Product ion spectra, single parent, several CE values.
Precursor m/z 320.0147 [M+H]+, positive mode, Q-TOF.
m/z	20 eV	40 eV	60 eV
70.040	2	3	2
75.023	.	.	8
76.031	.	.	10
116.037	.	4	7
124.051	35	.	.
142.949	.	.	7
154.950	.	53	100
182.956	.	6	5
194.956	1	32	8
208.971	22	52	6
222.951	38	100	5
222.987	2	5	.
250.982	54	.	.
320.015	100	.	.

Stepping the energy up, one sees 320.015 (C12H11BrN5O+) lose its lead to 154.950 (C6H4Br+).
Determine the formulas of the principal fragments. 250.982 C10H8BrN2O+, 222.951 C8H4BrN2O+, 208.971 C8H6BrN2+, 194.956 C7H4BrN2+, 154.950 C6H4Br+. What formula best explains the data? C12H10BrN5O. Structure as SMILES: c1(-c2ccccc2Br)noc(CCn2cncn2)n1.
